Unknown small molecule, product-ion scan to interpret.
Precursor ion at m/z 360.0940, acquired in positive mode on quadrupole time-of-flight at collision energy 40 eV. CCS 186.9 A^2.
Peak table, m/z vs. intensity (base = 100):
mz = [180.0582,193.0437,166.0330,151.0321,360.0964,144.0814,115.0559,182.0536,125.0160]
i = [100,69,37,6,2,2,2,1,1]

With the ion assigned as [M+H]+, the free molecule has mass 360.0940 - 1.0073 = 359.0867.
Accurate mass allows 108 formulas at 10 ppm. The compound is C18H18ClN3OS (+2.3 ppm, 11 rings plus double bonds).
The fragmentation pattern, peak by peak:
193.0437 C9H9N2OS+, loss of C9H10ClN
180.0582 C10H11ClN+, loss of C8H8N2OS
151.0321 C7H7N2S+, loss of C11H12ClNO
Here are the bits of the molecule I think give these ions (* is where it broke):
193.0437 *Cc1nc2sc(C)c(C)c2c(=O)[nH]1
180.0582 *CN1CCc2c(Cl)cccc2C1
Thus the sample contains 2-[(5-chloro-1,2,3,4-tetrahydroisoquinolin-2-yl)methyl]-5,6-dimethyl-3H,4H-thieno[2,3-d]pyrimidin-4-one (C18H18ClN3OS), drawn as Cc1sc2nc(CN3CCc4c(Cl)cccc4C3)[nH]c(=O)c2c1C.
